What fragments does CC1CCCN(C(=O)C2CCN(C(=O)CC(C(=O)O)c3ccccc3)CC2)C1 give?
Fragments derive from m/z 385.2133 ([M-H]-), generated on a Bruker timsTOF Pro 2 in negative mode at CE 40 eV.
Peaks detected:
S above 30% of base peak: 103.0558	110.0618	175.0405	174.0932	131.0506 | M 5-30%: 167.1195	242.1183
